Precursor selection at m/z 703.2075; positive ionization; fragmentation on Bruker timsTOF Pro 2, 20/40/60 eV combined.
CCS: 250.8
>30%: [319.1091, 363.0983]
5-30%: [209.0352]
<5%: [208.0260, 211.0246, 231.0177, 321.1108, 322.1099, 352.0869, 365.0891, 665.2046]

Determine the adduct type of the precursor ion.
[2M+Na]+
Ion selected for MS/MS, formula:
C30H40N4NaO10S2+
Which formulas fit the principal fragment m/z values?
209.0352 C7H10N2NaO2S+
Q: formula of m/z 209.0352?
C7H10N2NaO2S+
Formula:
C15H20N2O5S
Ring/double-bond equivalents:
7
Anyone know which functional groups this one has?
carboxylic acid, amide, sulfonamide, benzene ring
Propose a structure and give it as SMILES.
CNS(=O)(=O)c1cccc(NC(=O)C(C(=O)O)C2CCCC2)c1
